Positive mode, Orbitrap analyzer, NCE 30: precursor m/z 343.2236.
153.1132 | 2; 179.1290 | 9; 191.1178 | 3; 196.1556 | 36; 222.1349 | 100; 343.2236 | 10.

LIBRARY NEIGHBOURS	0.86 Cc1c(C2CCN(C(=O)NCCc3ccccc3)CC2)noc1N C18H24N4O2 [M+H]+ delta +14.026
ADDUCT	[M+H]+
NEUTRAL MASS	342.2168
FORMULA	C18H26N6O
SMILES	Cc1cc(N(C)C)nc(NCCNC(=O)Nc2ccc(C)c(C)c2)n1
